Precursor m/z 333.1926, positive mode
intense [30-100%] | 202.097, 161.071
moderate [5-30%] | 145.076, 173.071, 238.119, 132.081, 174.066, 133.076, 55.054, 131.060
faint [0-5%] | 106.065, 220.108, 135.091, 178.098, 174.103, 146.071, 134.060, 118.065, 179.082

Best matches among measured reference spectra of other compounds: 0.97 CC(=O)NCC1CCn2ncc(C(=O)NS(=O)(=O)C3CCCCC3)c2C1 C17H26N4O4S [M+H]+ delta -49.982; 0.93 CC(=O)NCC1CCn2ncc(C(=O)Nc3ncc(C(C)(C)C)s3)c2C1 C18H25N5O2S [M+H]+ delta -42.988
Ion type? [M+H]+
Candidate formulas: C17H24N4O3 (+1.5 ppm), C15H29N2O4P (-3.5 ppm), C12H25ClN8O (+4.0 ppm); 13 CHNOPSFCl formulas within 5 ppm
What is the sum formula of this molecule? C17H24N4O3
Candidate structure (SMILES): CC(=O)NCC1CCn2ncc(C(=O)N3CCOCC34CC4)c2C1
Which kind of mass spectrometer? Orbitrap ID-X
Collision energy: NCE 60
